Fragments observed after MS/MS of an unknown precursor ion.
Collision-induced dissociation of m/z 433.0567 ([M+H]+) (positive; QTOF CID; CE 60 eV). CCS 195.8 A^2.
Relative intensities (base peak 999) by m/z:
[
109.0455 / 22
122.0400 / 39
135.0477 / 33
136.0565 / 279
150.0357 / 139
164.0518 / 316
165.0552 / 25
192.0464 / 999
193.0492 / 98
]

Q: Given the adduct [M+H]+, what is the neutral mass? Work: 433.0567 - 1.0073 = 432.0494 Da.
Elemental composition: C20H18BrFN2O3, +2.2 ppm, RDBE 12.
Peak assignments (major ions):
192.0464 C10H7FNO2+, loss of C10H12BrNO
164.0518 C9H7FNO+, loss of C11H12BrNO2
150.0357 C8H5FNO+, loss of C12H14BrNO2
136.0565 C8H7FN+, loss of C12H12BrNO3
135.0477 C8H6FN+, loss of C12H13BrNO3
122.0400 C7H5FN+, loss of C13H14BrNO3
Suggested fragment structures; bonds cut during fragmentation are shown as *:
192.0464 *C(=O)c1cc2c(cc1F)NC(=O)CC2
164.0518 *c1cc2c(cc1F)NC(=O)CC2
Hence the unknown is O=C1CCc2cc(C(=O)N3CCOC(c4ccccc4Br)C3)c(F)cc2N1, corresponding to C20H18BrFN2O3.
